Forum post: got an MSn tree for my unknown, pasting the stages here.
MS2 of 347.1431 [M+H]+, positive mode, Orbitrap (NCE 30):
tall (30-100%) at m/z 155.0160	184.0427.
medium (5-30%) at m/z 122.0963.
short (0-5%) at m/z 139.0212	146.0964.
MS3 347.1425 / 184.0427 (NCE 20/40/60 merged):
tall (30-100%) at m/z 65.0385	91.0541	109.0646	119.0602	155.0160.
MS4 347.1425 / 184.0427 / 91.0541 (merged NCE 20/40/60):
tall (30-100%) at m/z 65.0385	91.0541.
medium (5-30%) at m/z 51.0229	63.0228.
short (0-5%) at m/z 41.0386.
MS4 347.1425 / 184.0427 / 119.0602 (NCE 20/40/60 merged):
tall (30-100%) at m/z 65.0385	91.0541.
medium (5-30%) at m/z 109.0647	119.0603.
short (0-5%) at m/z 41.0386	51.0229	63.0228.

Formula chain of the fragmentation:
C18H23N2O3S+, minus C10H13NO gives C8H10NO2S+, minus CH3NO2S gives C7H7+
Question: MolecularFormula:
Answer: C18H22N2O3S
Question: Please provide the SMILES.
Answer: N(C(=O)CCNS(=O)(=O)c1ccc(C)cc1)c1c(C)cccc1C
